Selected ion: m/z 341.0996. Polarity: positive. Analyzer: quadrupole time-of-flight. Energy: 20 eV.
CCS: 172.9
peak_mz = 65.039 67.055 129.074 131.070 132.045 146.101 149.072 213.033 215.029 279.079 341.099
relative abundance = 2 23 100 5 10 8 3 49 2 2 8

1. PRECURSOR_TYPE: [M+H]+
2. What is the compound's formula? C15H20N2O3S2
3. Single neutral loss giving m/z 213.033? C7H12S
4. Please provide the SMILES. n1oc2ccccc2c1CS(=O)(=O)NC1CCC(SCC)C1
5. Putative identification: 1-(1,2-benzoxazol-3-yl)-N-[3-(ethylsulfanyl)cyclopentyl]methanesulfonamide
